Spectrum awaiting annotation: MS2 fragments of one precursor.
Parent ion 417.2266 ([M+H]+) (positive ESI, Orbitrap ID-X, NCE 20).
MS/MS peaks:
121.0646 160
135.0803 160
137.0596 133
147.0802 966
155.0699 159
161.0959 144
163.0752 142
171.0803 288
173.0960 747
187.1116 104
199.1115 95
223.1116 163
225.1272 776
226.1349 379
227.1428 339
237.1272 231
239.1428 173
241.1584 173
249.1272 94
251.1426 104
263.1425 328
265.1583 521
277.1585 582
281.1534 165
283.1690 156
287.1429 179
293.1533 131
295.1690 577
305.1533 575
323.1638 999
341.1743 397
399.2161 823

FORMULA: C24H32O6
NAME: Desonide
SMILES: CC1(C)OC2CC3C4CCC5=CC(=O)C=CC5(C)C4C(O)CC3(C)C2(C(=O)CO)O1
